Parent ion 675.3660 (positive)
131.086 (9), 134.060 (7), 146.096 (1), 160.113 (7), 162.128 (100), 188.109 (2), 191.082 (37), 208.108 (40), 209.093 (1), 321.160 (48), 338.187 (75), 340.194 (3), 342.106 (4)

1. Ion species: [2M+H]+
2. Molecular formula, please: C20H23N3O2
3. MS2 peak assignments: 338.187 C20H24N3O2+, 321.160 C20H21N2O2+, 162.128 C11H16N+
4. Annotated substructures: amide; urea; benzene ring
5. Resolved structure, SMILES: CN(CC1(c2ccccc2)CC1)C(=O)NCc1cccc(C(N)=O)c1
6. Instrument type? Bruker timsTOF Pro 2
7. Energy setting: 40 eV
8. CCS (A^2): 253.1
